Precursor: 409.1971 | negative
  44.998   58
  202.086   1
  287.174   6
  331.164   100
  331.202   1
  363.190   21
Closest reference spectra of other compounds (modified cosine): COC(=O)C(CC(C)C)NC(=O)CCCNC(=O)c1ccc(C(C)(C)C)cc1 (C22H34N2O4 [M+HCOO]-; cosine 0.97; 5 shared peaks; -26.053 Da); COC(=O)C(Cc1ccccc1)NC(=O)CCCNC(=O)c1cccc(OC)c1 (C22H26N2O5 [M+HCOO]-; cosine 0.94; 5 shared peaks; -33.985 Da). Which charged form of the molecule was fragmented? [M+HCOO]-. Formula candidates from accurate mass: C10H27F3N8OS (+2.3 ppm), C19H28N2O5 (-2.5 ppm), C18H31F2O3P (+2.8 ppm), C25H26F2 (-3.7 ppm); 21 CHNOPSFCl formulas within 5 ppm. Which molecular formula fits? C19H28N2O5. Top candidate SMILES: COC(=O)C(CC(C)C)NC(=O)CCCNC(=O)c1ccc(OC)cc1. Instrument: Orbitrap ID-X. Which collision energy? NCE 15%.
